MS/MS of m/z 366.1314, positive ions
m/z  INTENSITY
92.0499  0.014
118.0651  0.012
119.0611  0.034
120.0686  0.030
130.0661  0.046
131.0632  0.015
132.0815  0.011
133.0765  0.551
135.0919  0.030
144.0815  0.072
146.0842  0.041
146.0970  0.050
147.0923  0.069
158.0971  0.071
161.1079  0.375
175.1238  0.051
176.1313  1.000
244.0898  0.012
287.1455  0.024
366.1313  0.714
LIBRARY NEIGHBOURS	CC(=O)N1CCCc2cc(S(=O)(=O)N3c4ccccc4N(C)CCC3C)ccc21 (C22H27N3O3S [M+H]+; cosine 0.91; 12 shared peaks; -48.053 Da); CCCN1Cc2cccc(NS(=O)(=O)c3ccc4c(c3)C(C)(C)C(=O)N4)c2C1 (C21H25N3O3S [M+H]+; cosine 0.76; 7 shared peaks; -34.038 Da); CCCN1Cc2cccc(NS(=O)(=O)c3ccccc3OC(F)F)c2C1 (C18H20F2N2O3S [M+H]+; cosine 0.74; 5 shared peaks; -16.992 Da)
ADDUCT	[M+H]+
FORMULA	C17H23N3O2S2
PRECURSOR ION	C17H24N3O2S2+
FRAGMENTS	176.1313 C11H16N2+; 175.1238 C11H15N2+; 161.1079 C10H13N2+; 158.0971 C11H12N+; 147.0923 C9H11N2+; 146.0970 C10H12N+; 144.0815 C10H10N+; 133.0765 C8H9N2+
SMILES	CC1CCN(C)c2ccccc2N1Cc1csc(CS(C)(=O)=O)n1
INSTRUMENT	Bruker timsTOF Pro 2
COLLISION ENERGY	20/40/60 eV combined
CCS	175.1
